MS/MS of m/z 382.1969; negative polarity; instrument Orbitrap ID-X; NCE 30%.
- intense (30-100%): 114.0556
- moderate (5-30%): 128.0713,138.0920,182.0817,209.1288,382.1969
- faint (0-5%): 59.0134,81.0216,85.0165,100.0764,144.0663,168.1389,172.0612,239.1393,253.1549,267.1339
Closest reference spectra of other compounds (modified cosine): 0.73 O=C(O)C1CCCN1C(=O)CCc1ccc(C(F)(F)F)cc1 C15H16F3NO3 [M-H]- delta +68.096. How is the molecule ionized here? [M-H]-. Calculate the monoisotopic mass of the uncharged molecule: 383.2056. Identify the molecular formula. C18H29N3O6. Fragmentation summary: 209.1288 C11H17N2O2-, 182.0817 C9H12NO3-, 138.0920 C8H12NO-, 128.0713 C6H10NO2-, 114.0556 C5H8NO2-. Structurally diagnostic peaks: 59.0134 = acetate or sugar cross-ring ion. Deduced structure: CCCNC(=O)C1OC1C(=O)NC(C(=O)N1CCCC1C(=O)O)C(C)CC.
